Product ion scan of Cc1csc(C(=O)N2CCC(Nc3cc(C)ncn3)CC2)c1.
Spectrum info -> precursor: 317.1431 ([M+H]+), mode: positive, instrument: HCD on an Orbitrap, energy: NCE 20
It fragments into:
125.0056 10
208.0792 4
317.1428 100
